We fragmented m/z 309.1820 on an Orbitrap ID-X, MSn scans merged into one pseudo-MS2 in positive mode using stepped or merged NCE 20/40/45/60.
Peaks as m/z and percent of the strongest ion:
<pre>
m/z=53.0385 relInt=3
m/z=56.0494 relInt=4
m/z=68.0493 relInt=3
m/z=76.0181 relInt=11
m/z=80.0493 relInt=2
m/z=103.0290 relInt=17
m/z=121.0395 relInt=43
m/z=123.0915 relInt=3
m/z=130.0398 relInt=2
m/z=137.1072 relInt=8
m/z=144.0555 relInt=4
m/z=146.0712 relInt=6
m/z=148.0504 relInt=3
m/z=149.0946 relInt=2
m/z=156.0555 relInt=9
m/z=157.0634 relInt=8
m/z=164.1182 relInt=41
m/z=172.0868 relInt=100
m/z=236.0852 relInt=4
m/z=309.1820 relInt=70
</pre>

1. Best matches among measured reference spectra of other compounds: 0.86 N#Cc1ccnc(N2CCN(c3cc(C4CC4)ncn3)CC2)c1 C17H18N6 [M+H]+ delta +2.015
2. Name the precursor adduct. [M+H]+
3. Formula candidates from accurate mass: C17H20N6 (-0.7 ppm), C14H29O5P (-1.7 ppm), C16H24N2O4 (+3.6 ppm); 12 CHNOPSFCl formulas within 5 ppm
4. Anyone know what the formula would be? C17H20N6
5. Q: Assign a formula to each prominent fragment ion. 172.0868 C10H10N3+; 164.1182 C9H14N3+; 157.0634 C9H7N3+; 156.0555 C9H6N3+; 146.0712 C8H8N3+; 144.0555 C8H6N3+; 103.0290 C6H3N2+; 76.0181 C5H2N+
6. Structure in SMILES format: CCc1cc(N2CCN(c3cc(C#N)ccn3)CC2)nc(C)n1
